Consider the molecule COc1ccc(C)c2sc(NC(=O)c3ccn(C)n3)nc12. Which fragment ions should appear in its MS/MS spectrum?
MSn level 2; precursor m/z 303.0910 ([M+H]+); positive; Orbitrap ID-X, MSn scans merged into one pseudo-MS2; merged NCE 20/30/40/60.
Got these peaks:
**dominant [>30%]** 109.0394 127.0498 303.0910
**intermediate [5-30%]** 54.0337 285.0805
**minor [<5%]** 52.0181 196.0425
